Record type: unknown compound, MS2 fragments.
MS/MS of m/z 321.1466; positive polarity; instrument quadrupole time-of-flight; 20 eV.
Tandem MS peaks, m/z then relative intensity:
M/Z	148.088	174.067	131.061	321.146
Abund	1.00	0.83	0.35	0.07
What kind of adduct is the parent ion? [M+H]+. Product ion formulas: 174.067 C9H8N3O+, 148.088 C8H10N3+, 131.061 C8H7N2+. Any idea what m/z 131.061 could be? C8H7N2+. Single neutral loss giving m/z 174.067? C8H9N3. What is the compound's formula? C17H16N6O. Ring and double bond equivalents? 13. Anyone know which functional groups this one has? urea; pyridine; imidazole. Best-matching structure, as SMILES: O=C(NCc1cn2ccccc2n1)NCc1cn2ccccc2n1. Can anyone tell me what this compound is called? 1,3-bis({imidazo[1,2-a]pyridin-2-yl}methyl)urea.
